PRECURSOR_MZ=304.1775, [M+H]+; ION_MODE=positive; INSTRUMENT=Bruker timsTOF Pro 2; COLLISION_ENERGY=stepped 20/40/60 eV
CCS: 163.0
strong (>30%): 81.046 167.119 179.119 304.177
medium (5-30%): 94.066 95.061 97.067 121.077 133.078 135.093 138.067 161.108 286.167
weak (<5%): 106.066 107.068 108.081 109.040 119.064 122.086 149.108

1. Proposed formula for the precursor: C15H22N5O2+
2. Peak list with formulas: 179.119 C10H15N2O+, 167.119 C9H15N2O+, 81.046 C4H5N2+
3. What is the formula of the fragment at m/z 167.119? C9H15N2O+
4. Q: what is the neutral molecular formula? C15H21N5O2
5. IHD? 8
6. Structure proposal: Cn1nccc1C1OCCCC1CNC(=O)Cn1cccn1
